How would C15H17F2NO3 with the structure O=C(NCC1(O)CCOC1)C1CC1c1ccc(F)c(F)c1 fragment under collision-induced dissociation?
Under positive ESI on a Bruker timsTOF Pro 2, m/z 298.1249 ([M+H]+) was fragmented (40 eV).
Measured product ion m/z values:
191.042 23
181.047 49 C10H7F2O+
180.041 2
163.036 100 C10H5F2+
161.041 3
153.051 99 C9H7F2+
151.036 9 C9H5F2+
143.029 6 C10H4F+
133.045 51
127.035 21 C7H5F2+
83.049 57 C5H7O+
